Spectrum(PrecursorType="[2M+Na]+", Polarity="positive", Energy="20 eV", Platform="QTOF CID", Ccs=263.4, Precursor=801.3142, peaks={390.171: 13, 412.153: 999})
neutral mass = 389.1627
formula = C24H23NO4
